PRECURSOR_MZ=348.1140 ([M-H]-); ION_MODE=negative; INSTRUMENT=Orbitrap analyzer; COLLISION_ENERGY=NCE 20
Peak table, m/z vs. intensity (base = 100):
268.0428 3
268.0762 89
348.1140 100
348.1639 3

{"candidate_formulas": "C15H16F5N3O (-0.2 ppm), C15H19N5O3S (+1.2 ppm), C10H19F4N5O2S (+4.9 ppm); 41 CHNOPSFCl formulas within 5 ppm", "formula": "C15H19N5O3S", "fragments": "268.0762 C11H14N3O3S-", "rdbe": "9", "smiles": "CC(C)(O)CNS(=O)(=O)c1ccc(C#N)cc1NCc1ccn[nH]1"}
